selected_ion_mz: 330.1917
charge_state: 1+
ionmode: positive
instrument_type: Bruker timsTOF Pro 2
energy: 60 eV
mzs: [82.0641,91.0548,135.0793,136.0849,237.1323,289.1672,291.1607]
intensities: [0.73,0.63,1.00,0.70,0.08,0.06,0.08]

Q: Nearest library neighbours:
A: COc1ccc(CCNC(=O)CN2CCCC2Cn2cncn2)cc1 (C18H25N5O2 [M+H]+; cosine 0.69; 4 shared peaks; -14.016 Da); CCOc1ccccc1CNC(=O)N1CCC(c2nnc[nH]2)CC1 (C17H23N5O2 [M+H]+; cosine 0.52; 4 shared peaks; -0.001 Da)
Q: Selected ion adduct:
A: [M+H]+
Q: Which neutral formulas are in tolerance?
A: C12H23F4N5O (+1.7 ppm), C17H23N5O2 (-2.3 ppm), C20H27NOS (+9.4 ppm), C9H28ClN9S (-9.9 ppm); 27 CHNOPSFCl formulas within 10 ppm
Q: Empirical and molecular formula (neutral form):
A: C17H23N5O2
Q: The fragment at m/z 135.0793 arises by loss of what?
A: C8H13N5O
Q: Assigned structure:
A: n1(C2CCCN(CCOc3ccccc3C)C2)cnc(C(N)=O)n1
